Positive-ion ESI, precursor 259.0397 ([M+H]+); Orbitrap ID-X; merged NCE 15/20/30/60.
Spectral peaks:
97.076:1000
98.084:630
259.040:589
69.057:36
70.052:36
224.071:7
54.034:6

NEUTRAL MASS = 258.0327
CANDIDATE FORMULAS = C12H9F3OS (-0.8 ppm), C11H12Cl2N2O (-0.9 ppm), C14H7FO4 (-1.6 ppm), C6H9ClF2N4O3 (-2.7 ppm); 19 CHNOPSFCl formulas within 5 ppm
FORMULA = C11H12Cl2N2O
PRECURSOR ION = C11H13Cl2N2O+
FRAGMENTS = 98.084 C5H10N2+; 97.076 C5H9N2+; 70.052 C3H6N2+; 69.057 C4H7N+
CLASS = Benzene and substituted derivatives / Halobenzenes
SMILES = CC(Oc1c(Cl)cccc1Cl)C1=NCCN1
NAME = Lofexidine
